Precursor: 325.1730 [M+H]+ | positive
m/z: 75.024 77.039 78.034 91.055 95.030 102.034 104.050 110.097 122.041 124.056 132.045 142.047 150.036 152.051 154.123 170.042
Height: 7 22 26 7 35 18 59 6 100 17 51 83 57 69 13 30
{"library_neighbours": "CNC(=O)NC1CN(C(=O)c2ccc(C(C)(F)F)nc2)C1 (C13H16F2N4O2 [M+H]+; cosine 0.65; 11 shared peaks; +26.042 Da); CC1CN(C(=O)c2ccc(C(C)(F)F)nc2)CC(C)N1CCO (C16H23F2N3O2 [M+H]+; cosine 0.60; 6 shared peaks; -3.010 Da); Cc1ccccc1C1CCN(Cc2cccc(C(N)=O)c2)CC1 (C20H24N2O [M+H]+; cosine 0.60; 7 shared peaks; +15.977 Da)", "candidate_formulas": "C10H22F2N8S (+0.3 ppm), C17H22F2N2O2 (+2.4 ppm), C15H27F2O3P (-2.7 ppm), C22H25Cl (+3.8 ppm), C22H22F2 (-10.0 ppm); 32 CHNOPSFCl formulas within 10 ppm", "formula": "C17H22F2N2O2", "smiles": "CC(F)(F)c1ccc(C(=O)N2CCCC3(CCOCC3)C2)cn1", "name": "2-[6-(1,1-difluoroethyl)pyridine-3-carbonyl]-9-oxa-2-azaspiro[5.5]undecane", "instrument": "Bruker timsTOF Pro 2", "collision_energy": "60 eV", "ccs": "178.2"}
